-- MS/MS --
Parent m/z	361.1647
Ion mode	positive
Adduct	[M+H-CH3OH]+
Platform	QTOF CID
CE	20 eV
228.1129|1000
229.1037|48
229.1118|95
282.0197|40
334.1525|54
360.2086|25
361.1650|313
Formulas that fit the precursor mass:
C22H24N4O3 (-3.1 ppm), C18H28N6S2 (+5.0 ppm), C18H33Cl2F3O (-6.2 ppm), C20H21FN8 (-9.4 ppm), C14H29ClN8OS (-9.5 ppm); 94 CHNOPSFCl formulas within 10 ppm
Neutral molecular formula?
C22H24N4O3
What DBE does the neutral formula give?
13
Any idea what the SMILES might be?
C(=O)(Nc1ccccc1CC(=O)OC)c1nc(C)n(-c2ccccc2C(C)C)n1
